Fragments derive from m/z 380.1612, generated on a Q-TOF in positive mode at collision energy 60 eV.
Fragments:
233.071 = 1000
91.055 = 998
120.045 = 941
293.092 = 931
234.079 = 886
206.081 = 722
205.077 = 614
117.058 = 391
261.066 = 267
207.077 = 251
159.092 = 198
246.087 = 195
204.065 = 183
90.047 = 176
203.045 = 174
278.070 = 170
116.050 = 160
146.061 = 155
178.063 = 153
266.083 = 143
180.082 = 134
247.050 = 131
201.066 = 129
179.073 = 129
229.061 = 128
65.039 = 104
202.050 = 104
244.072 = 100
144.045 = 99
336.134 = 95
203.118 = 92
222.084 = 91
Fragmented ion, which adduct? [M+H]+
What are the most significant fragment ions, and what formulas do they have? 293.092 C17H13N2O3+; 261.066 C16H9N2O2+; 233.071 C15H9N2O+; 205.077 C14H9N2+; 91.055 C7H7+
What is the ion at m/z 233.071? C15H9N2O+
Empirical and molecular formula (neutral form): C21H21N3O4
Output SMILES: COC(=O)c1ccc2c(=O)n(-c3cccc(C)c3)c(N3CCOCC3)nc2c1
Any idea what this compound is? methyl 3-(3-methylphenyl)-2-(morpholin-4-yl)-4-oxo-3,4-dihydroquinazoline-7-carboxylate
